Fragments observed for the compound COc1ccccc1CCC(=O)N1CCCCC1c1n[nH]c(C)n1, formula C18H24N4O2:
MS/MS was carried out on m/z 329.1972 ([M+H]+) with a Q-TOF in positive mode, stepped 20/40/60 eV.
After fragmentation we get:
m/z|I
84.057|27
84.082|29
91.055|13
121.066|14
135.081|5
150.103|5
167.130|100
329.198|19
CCS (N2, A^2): 174.7
